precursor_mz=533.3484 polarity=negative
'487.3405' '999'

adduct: [M+HCOO]-
formula: C30H48O5
instrument: Orbitrap ID-X
collision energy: 20% (normalized)
